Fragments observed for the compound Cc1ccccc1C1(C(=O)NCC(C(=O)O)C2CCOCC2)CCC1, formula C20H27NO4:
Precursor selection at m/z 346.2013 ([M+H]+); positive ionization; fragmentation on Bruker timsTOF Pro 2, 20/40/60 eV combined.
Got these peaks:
91.054:124[C7H7+] 105.070:132[C8H9+] 115.055:234[C9H7+] 117.070:809[C9H9+] 145.102:999[C11H13+] 328.191:310[C20H26NO3+] 346.202:85[C20H28NO4+]
